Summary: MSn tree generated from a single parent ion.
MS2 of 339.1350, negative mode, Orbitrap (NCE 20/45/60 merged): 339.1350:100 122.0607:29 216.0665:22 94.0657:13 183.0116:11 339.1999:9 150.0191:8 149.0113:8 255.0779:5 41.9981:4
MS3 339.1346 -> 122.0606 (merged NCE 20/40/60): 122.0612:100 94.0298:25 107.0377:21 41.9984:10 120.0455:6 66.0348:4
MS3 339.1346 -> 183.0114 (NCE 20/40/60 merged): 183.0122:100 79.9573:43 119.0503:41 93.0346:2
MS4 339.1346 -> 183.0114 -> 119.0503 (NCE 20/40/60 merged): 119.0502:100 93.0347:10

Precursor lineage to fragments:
C19H19N2O4- -(C12H11NO3)-> C7H8NO-
ADDUCT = [M-H]-
FORMULA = C19H20N2O4
SMILES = CCc1cc(C(=O)Nc2ccc3c(c2)OC2(CCCC2)O3)cc(=O)[nH]1
